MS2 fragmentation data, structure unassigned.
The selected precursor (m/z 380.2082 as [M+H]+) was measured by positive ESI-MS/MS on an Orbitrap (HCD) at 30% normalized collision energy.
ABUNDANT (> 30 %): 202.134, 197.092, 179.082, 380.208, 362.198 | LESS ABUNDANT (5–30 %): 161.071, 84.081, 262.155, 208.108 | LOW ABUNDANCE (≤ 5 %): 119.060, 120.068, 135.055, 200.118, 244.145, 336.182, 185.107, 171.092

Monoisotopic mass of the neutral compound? 379.2008
Ion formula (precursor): C21H26N5O2+
Formula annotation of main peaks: 362.198 C21H24N5O+; 262.155 C14H20N3O2+; 208.108 C10H14N3O2+; 202.134 C12H16N3+; 179.082 C9H11N2O2+; 161.071 C9H9N2O+; 119.060 C7H7N2+; 84.081 C5H10N+
Calculated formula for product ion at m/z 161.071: C9H9N2O+
What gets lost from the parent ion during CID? H2O (water) to 362.198
What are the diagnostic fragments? 84.081 = tetrahydropyridinium (piperidine type)
Which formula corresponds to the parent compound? C21H25N5O2
How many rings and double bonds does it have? 12
Q: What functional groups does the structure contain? amide, pyridine, piperidine, pyrazole
Top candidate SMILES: CC1Cc2c(C(=O)N3CCC(c4c[nH]c5ncccc45)CC3)n[nH]c2C(C)O1
